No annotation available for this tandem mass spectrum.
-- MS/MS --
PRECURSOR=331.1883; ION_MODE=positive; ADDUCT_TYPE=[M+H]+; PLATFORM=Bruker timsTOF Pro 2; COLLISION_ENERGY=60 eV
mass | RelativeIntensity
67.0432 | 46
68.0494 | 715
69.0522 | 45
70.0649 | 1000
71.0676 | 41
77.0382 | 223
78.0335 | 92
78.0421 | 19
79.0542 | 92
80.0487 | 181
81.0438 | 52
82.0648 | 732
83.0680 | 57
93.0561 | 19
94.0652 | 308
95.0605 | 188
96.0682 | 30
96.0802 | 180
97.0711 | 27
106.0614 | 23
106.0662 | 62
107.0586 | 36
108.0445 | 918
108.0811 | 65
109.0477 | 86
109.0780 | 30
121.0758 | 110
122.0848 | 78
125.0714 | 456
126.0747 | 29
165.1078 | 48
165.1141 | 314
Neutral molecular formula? C16H22N6O2
Can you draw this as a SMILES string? c1(OC2CCN(Cc3cn(C)nn3)C2)ccnc(CNC(C)=O)c1
